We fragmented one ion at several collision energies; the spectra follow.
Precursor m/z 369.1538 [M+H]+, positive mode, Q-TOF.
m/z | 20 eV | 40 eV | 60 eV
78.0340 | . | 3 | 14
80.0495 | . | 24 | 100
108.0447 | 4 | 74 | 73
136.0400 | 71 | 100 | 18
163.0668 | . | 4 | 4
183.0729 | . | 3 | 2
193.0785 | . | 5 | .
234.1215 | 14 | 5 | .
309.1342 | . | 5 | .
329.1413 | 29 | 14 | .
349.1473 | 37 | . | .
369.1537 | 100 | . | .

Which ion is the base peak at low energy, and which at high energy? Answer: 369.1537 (C17H20F3N4O2+) and 80.0495 (C5H6N+), respectively.
Fragmentation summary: 349.1473 C17H19F2N4O2+, 329.1413 C17H18FN4O2+, 234.1215 C10H15F3N3+, 136.0400 C7H6NO2+, 108.0447 C6H6NO+, 80.0495 C5H6N+, 78.0340 C5H4N+. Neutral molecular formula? C17H19F3N4O2. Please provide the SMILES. CN(CC1CCc2nc(C(F)(F)F)cn2C1)C(=O)Cn1ccccc1=O.
